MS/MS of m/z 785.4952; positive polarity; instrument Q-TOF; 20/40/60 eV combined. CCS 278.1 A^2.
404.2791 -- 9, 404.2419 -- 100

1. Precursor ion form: [2M+Na]+
2. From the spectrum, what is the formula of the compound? C22H31N5O
3. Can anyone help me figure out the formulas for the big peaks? 404.2419 C22H31N5NaO+
